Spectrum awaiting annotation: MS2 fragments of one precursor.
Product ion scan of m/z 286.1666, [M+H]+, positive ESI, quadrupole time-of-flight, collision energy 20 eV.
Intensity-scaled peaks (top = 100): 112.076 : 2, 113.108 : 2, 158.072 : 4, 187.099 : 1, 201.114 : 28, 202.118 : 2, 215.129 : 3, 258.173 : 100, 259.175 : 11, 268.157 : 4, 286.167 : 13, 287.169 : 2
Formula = C15H19N5O
Smiles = CC1(C)C(=O)NCCN1Cc1ncn(-c2ccccc2)n1
